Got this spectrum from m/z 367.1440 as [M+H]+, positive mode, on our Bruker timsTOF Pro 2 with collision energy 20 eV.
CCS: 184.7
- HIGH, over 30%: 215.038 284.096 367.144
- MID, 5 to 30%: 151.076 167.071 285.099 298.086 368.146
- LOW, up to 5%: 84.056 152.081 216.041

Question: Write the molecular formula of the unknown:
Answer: C16H22N4O4S
Question: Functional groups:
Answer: methoxy, sulfonamide, benzene ring, pyrrolidine
Question: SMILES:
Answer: COc1cc(C)c(S(=O)(=O)N2CCCC2c2nncn2C)cc1OC
